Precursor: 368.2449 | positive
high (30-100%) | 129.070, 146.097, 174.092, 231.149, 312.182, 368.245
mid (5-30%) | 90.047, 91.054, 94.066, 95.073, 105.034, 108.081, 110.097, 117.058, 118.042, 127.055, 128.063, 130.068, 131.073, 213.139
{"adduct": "[M+H]+", "neutral_mass": "367.2372", "candidate_formulas": "C21H29N5O (+1.1 ppm), C18H30FN5O2 (-2.0 ppm), C15H31F2N5O3 (-5.1 ppm), C19H39Cl2NO (-8.8 ppm); 23 CHNOPSFCl formulas within 10 ppm", "formula": "C21H29N5O", "neutral_losses": "C4H8 (butene) to 312.182", "name": "4-({[(1-tert-butyl-1H-1,2,3-triazol-4-yl)methyl](cyclopropyl)amino}methyl)-N-cyclopropylbenzamide", "smiles": "CC(C)(C)n1cc(CN(Cc2ccc(C(=O)NC3CC3)cc2)C2CC2)nn1", "instrument": "Bruker timsTOF Pro 2", "collision_energy": "stepped 20/40/60 eV", "ccs": "194.9"}
